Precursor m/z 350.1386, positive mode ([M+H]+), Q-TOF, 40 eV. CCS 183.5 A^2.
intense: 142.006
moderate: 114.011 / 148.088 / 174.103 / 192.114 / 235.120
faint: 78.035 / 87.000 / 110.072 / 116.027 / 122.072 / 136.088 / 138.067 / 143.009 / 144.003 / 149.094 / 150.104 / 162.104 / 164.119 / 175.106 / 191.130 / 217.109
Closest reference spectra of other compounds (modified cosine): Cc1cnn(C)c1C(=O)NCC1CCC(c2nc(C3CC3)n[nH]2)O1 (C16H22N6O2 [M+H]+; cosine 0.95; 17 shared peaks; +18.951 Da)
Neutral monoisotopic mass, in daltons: 349.1306
Which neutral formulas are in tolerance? C13H21ClFN5O3 (-1.1 ppm), C16H20ClN5O2 (+2.2 ppm), C22H15N5 (-4.1 ppm), C12H26F2NO4PS (+7.2 ppm), C13H21ClF5N3 (-8.9 ppm); 71 CHNOPSFCl formulas within 10 ppm
Anyone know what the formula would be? C16H20ClN5O2
List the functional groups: amide; aryl chloride
Annotated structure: Cn1cc(Cl)cc1C(=O)NCC1CCC(c2nc(C3CC3)n[nH]2)O1
